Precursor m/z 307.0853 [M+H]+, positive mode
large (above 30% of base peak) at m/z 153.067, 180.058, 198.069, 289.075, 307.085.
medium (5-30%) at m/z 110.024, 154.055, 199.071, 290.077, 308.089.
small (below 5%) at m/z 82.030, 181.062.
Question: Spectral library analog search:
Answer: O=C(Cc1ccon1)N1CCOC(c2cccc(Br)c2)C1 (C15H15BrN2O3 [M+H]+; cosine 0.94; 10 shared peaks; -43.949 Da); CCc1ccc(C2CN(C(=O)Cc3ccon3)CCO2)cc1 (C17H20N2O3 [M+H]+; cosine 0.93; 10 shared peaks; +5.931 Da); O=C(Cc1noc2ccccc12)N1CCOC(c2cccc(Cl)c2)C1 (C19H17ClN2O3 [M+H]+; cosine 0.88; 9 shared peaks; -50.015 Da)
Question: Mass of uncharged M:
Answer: 306.0771
Question: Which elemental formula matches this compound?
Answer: C15H15ClN2O3
Question: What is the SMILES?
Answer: O=C(Cc1ccon1)N1CCOC(c2cccc(Cl)c2)C1
Question: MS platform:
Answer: Bruker timsTOF Pro 2
Question: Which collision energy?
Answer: 20 eV
Question: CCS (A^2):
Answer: 170.7
